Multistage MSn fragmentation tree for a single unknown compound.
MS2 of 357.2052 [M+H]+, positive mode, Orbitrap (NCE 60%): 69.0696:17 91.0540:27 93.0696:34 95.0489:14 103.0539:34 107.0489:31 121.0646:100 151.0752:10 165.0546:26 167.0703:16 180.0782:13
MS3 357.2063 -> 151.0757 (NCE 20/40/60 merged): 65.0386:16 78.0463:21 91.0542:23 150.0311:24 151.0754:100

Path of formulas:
C22H29O4+ -(C13H18O2)-> C9H11O2+
FORMULA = C22H28O4
SMILES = COc1cc(CCc2ccc(OCC=C(C)C)cc2)cc(OC)c1OC
